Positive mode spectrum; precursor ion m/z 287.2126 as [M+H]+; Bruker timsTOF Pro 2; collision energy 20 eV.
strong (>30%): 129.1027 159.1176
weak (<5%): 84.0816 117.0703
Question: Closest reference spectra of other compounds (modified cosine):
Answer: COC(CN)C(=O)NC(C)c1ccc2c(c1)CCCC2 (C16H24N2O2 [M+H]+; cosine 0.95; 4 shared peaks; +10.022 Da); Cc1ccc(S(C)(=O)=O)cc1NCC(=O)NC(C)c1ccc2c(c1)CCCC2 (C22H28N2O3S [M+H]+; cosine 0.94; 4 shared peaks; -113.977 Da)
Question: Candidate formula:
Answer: C18H26N2O
Question: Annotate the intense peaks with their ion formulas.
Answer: 159.1176 C12H15+, 129.1027 C6H13N2O+, 84.0816 C5H10N+
Question: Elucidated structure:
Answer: C1CCc2cc(C(C)NC3CCCCNC3=O)ccc2C1
